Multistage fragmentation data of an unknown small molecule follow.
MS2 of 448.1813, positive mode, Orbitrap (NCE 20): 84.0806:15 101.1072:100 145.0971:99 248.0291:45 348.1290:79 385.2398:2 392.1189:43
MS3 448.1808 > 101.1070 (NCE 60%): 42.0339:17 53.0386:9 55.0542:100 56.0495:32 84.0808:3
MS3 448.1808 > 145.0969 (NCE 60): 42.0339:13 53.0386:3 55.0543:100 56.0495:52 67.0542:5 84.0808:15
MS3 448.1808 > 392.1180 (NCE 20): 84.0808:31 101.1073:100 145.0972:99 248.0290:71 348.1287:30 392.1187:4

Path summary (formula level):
C21H27FN5O3S+ -(C16H14FN3O3S)-> C5H13N2+
C21H27FN5O3S+ -(C15H14FN3OS)-> C6H13N2O2+
C21H27FN5O3S+ -(CH9FO)-> C20H18N5O2S+
In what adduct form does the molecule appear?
[M+H]+
Molecular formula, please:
C21H26FN5O3S
Which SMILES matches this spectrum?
CC(C)(C)OC(=O)NC1CCN(C(c2cccc(F)c2)c2sc3ncnn3c2O)CC1
